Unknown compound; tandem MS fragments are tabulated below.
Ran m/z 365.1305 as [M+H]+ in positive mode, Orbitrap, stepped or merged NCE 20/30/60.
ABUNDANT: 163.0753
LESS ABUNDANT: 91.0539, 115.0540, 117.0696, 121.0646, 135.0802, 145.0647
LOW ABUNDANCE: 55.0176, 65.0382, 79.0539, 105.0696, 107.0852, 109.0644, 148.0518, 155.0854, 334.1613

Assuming [M+H]+, what neutral mass results? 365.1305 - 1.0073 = 364.1232 Da.
Of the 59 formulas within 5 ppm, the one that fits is C18H18F2N2O4 (-0.7 ppm, RDBE 10).
How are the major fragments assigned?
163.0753 C10H11O2+, loss of C8H8F2N2O2
148.0518 C9H8O2+, loss of C9H11F2N2O2
145.0647 C10H9O+, loss of C8H10F2N2O3
135.0802 C9H11O+, loss of C9H8F2N2O3
121.0646 C8H9O+, loss of C10H10F2N2O3
117.0696 C9H9+, loss of C9H10F2N2O4
115.0540 C9H7+, loss of C9H12F2N2O4
107.0852 C8H11+, loss of C10H8F2N2O4
91.0539 C7H7+, loss of C11H12F2N2O4; benzyl/tropylium
Structural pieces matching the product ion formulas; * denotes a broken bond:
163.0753 *C(=O)c1ccc(O)c(C)c1CC
145.0647 *C(=O)c1ccc(*)c(C)c1CC
135.0802 *c1ccc(O)c(C)c1CC
117.0696 *c1ccc(*)c(CC)c1C
Annotation: CCc1c(C(=O)NNC(=O)C(O)c2cc(F)cc(F)c2)ccc(O)c1C, C18H18F2N2O4
Caveat: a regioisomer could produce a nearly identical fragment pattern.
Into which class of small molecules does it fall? Benzenoids > Benzene and substituted derivatives > Phenylacetamides
